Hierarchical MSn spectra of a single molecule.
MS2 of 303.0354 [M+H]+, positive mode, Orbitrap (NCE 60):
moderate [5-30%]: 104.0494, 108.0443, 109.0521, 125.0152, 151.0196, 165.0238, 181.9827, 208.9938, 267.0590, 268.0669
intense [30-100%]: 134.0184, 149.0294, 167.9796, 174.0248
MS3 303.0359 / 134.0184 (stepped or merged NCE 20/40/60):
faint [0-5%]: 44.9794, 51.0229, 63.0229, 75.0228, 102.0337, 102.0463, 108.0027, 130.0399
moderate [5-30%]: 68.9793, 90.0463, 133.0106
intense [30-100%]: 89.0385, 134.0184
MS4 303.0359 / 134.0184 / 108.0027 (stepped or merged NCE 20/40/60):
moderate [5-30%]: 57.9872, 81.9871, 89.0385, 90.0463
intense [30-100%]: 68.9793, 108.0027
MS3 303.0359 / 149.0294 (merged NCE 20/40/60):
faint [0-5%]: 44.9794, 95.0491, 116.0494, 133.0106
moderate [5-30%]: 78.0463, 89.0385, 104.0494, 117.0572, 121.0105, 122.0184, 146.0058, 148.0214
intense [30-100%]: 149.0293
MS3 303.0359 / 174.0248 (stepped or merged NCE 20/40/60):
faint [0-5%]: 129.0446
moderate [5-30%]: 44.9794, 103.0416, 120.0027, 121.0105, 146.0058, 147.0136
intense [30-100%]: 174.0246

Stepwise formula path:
C15H12ClN2OS+, minus C6H6ClO gives C9H6N2S+
formula: C15H11ClN2OS
smiles: Oc1ccc(Nc2nc(-c3ccc(Cl)cc3)cs2)cc1
name: SKI II
